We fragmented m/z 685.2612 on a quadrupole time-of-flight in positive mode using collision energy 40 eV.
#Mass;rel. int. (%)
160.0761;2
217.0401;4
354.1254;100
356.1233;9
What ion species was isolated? [2M+Na]+
Computed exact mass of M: 331.1354
What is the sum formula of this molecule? C17H21N3O2S
SMILES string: Cc1csc(C(NC(=O)NCCc2ccc(O)cc2)C2CC2)n1
